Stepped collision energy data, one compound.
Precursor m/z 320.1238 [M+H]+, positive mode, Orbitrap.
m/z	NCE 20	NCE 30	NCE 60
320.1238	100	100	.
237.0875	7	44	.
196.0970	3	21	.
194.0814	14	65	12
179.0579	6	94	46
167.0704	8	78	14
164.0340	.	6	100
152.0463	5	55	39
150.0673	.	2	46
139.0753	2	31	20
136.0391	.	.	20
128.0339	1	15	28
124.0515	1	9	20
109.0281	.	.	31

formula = C15H17N3O5
smiles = c1c(C(=O)NN=Cc2cc(OC)c(OC)cc2OC)noc1C
